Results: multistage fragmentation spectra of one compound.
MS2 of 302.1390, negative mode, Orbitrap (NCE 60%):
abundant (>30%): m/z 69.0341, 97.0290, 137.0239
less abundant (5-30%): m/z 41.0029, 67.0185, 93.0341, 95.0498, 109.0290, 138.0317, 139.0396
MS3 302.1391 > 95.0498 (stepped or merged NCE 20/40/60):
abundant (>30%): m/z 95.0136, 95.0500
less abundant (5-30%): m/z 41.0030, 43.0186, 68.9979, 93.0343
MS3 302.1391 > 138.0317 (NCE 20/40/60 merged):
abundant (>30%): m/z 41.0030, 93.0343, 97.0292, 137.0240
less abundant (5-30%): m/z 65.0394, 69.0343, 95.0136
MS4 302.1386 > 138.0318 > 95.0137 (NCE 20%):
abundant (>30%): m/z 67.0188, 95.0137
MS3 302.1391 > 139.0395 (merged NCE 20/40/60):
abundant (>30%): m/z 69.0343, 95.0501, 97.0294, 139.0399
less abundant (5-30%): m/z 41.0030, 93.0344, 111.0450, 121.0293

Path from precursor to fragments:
C17H20NO4- -(C11H13NO3)-> C6H7O-
C17H20NO4- -(C10H14NO)-> C7H6O3- -(C2H3O)-> C5H3O2-
C17H20NO4- -(C10H13NO)-> C7H7O3-
What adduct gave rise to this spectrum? [M-H]-. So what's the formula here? C17H21NO4. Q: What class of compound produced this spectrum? Phenethylamines. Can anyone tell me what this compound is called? fenoterol. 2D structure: CC(Cc1ccc(O)cc1)NCC(O)c1cc(O)cc(O)c1.
